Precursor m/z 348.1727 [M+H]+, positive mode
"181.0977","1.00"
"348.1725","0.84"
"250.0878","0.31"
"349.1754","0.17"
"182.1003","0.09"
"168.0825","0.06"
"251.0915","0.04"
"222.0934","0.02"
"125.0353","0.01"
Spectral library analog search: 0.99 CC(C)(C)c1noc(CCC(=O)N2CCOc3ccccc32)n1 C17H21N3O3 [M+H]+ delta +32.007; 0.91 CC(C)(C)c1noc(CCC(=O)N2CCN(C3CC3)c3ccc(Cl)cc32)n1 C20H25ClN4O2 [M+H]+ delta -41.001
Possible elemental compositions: C18H22FN3O3 (+2.6 ppm), C16H24F3N3S (+3.2 ppm), C15H26FN3O3S (-7.1 ppm); 52 CHNOPSFCl formulas within 10 ppm
What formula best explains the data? C18H22FN3O3
Key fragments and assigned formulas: 181.0977 C9H13N2O2+, 168.0825 C9H11FNO+
Rings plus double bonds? 9
Output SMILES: CC1CN(C(=O)CCc2nc(C(C)(C)C)no2)c2cccc(F)c2O1
Record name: 3-(3-tert-butyl-1,2,4-oxadiazol-5-yl)-1-(8-fluoro-2-methyl-3,4-dihydro-2H-1,4-benzoxazin-4-yl)propan-1-one
MS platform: Bruker timsTOF Pro 2
Collision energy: 20 eV
CCS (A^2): 186.2
